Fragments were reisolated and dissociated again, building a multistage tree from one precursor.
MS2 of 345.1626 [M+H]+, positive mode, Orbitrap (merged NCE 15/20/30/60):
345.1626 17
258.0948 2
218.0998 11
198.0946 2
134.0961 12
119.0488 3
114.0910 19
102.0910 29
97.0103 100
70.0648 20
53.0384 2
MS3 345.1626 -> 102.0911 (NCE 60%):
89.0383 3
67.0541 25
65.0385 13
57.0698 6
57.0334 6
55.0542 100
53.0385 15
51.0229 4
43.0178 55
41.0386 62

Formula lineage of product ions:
C19H25N2O2S+ -(C14H13NOS)-> C5H12NO+
1. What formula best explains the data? C19H24N2O2S
2. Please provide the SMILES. Cc1ccc(NC(=O)N(Cc2cccs2)C2CCOCC2)cc1C
